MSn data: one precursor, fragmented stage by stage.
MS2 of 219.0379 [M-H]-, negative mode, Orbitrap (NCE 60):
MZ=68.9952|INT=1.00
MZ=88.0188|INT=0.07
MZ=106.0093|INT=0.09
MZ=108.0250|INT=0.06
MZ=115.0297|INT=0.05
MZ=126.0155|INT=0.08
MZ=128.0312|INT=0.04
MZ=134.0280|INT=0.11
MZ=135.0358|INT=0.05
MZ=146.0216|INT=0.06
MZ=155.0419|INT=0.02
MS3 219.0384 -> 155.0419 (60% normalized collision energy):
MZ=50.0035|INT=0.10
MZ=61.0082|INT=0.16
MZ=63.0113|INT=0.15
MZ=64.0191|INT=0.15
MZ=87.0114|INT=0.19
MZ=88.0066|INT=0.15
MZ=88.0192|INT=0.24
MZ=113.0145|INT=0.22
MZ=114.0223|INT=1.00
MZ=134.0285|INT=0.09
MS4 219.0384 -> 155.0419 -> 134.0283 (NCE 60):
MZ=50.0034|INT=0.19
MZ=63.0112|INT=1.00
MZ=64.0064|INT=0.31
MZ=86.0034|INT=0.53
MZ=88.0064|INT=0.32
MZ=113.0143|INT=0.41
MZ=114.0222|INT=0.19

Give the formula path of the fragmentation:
C8H6F3N2O2- -(CHFO2)-> C7H5F2N2- -(FH2)-> C7H3FN2-
- Chemical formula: C8H7F3N2O2
- SMILES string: O=C(O)CNc1ccc(C(F)(F)F)cn1
